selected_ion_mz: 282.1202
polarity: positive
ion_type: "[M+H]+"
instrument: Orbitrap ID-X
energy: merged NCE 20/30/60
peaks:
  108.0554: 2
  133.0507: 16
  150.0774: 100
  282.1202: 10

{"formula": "C11H15N5O4", "name": "2-Methyladenosine", "smiles": "Cc1nc(N)c2ncn(C3OC(CO)C(O)C3O)c2n1"}
